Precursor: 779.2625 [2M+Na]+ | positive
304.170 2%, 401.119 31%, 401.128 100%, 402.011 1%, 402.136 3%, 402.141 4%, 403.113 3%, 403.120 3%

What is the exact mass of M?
378.1375
Molecular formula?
C18H18N8S
What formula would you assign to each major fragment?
401.128 C18H18N8NaS+
What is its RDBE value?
14
Instrument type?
Bruker timsTOF Pro 2
Energy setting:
20 eV
CCS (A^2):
274.6
